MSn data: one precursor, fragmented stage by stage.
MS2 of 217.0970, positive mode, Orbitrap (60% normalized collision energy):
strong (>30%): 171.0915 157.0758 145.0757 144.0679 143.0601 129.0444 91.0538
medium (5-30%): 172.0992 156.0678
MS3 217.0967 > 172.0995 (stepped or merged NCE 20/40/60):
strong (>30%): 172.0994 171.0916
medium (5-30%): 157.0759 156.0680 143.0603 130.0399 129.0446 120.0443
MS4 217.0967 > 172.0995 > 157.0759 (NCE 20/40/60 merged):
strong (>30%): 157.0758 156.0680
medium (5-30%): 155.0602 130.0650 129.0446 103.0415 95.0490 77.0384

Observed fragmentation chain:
C12H13N2O2+ -(CHO2)-> C11H12N2+ -(CH3)-> C10H9N2+
Q: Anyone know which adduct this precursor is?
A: [M+H]+
Q: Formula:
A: C12H12N2O2
Q: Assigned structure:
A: CC(Cc1cnc2ccccc2n1)C(=O)O
